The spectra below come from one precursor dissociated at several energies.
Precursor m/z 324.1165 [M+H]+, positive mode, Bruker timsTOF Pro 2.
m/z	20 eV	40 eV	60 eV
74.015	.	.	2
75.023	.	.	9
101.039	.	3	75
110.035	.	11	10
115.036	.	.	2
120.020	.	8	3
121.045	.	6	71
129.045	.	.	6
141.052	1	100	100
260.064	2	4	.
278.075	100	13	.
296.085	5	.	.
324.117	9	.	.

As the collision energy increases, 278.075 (C13H10F2N3O2+) gives way to 141.052 (C8H7F2+) as the dominant ion.
Fragments	278.075 C13H10F2N3O2+, 141.052 C8H7F2+, 110.035 C4H4N3O+, 101.039 C8H5+
Formula	C15H15F2N3O3
Smiles	Fc1cccc(F)c1C(C)C(=O)Nc1cc(C(=O)OCC)n[nH]1
